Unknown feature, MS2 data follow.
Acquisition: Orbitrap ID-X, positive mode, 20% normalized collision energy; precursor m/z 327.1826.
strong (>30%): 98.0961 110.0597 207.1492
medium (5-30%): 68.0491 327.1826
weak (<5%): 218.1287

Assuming [M+H]+, subtracting the adduct gives 327.1826 - 1.0073 = 326.1753 Da for the neutral.
Exam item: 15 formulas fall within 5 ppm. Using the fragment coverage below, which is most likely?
C15H23FN4O3 -0.3 ppm, 100%
C16H27N2O3P -1.9 ppm, 99%
C9H24FN8O2P +2.9 ppm, 100%
C18H22N4O2 +3.2 ppm, 100%
Parsimony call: C18H22N4O2 (+3.2 ppm, RDBE 10) beats C15H23FN4O3, which covers the fragments equally but needs more heteroatom kinds.
So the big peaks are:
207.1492 C12H19N2O+, loss of C6H4N2O
110.0597 C6H8NO+, loss of C12H15N3O
98.0961 C6H12N+, loss of C12H11N3O2
68.0491 C4H6N+, loss of C14H17N3O2
Fragments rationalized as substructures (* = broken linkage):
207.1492 *CC1CCN(Cc2c(C)noc2C)CC1
110.0597 *Cc1c(C)noc1C
Structure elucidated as Cc1noc(C)c1CN1CCC(COc2cc(C#N)ccn2)CC1; its formula is C18H22N4O2.
